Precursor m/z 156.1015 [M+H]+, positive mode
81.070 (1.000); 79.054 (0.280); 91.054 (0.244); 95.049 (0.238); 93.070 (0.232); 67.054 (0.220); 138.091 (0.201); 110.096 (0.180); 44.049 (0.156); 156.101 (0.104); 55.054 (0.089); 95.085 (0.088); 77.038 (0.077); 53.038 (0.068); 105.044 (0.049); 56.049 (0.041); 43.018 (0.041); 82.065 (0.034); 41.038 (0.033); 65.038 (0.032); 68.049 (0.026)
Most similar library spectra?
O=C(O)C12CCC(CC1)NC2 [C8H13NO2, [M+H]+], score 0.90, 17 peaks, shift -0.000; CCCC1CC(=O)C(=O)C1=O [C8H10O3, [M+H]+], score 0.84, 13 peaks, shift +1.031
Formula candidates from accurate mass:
C8H13NO2 (-2.6 ppm)
What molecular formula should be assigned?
C8H13NO2
Fragment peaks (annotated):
95.049 C6H7O+; 93.070 C7H9+; 91.054 C7H7+; 81.070 C6H9+; 79.054 C6H7+
What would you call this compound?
3-AZABICYCLO[3.2.1]OCTANE-8-CARBOXYLIC ACID
Q: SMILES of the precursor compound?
O=C(O)C1C2CCC1CNC2
Instrument:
Orbitrap ID-X
CE:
NCE 60%
